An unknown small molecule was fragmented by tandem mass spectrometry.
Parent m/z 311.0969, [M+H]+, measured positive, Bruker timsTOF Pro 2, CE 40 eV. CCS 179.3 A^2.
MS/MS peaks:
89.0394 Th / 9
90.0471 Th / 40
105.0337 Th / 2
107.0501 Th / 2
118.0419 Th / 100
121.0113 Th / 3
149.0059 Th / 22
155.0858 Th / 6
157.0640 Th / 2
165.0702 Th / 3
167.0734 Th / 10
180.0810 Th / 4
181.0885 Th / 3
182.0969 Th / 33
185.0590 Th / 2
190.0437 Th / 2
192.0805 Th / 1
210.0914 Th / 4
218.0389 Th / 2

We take [M+H]+, so the intact neutral weighs 311.0969 - 1.0073 = 310.0896 Da.
formula_candidates=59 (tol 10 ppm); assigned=C16H14N4OS; error=+2.6 ppm; rdbe=12
Observed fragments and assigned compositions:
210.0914 C14H12NO+, loss of C2H3N3S
182.0969 C13H12N+, loss of C3H3N3OS
180.0810 C13H10N+, loss of C3H5N3OS
167.0734 C12H9N+, loss of C4H6N3OS
149.0059 C8H5OS+, loss of C8H10N4
90.0471 C7H6+, loss of C9H9N4OS
89.0394 C7H5+, loss of C9H10N4OS
The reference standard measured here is N-phenyl-4-[(4H-1,2,4-triazol-3-ylsulfanyl)methyl]benzamide, C16H14N4OS, O=C(Nc1ccccc1)c1ccc(CSc2nnc[nH]2)cc1.
